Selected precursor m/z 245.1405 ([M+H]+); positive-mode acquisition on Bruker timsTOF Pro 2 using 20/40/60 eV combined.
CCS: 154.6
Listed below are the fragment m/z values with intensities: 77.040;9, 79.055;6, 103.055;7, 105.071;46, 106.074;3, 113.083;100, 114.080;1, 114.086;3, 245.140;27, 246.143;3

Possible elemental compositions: C13H16N4O (+3.3 ppm), C8H16F4N4 (+8.7 ppm), C12H20O5 (+8.8 ppm); 9 CHNOPSFCl formulas within 10 ppm
What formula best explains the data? C13H16N4O
Assigned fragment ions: 113.083 C4H9N4+; 105.071 C8H9+; 103.055 C8H7+; 79.055 C6H7+; 77.040 C6H5+
Do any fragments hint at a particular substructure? 77.040 = phenyl
Identify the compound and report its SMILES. c1(C(C)C(=O)Nc2nnc(C)n2C)ccccc1
